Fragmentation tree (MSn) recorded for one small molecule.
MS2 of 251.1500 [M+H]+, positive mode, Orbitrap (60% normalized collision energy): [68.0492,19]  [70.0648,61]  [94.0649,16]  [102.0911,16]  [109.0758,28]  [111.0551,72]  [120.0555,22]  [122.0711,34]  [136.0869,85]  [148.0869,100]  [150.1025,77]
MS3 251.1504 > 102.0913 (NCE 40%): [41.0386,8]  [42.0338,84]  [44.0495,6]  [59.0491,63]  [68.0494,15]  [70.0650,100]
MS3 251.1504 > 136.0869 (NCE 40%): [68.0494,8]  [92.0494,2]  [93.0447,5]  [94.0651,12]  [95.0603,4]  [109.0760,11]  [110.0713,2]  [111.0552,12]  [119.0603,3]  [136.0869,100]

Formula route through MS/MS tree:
C12H19N4O2+ -(C7H7N3O)-> C5H12NO+
C12H19N4O2+ -(C5H9NO2)-> C7H10N3+
Formula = C12H18N4O2
Name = 1-(2-methoxyethyl)-4-(4-methylpyrimidin-2-yl)piperazin-2-one
Smiles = COCCN1CCN(c2nccc(C)n2)CC1=O
